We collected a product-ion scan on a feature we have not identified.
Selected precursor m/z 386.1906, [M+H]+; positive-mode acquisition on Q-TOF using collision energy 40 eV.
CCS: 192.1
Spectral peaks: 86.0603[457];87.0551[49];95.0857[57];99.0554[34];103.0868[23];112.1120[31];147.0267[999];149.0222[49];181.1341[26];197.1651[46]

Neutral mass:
385.1824
Going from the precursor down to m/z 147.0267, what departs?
C12H21N3O2
Candidate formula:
C21H27N3O2S
Ring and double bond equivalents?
10
Suggested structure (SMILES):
CC(=O)N1CCN(C(=O)NCc2csc3ccccc23)CC12CCCCC2
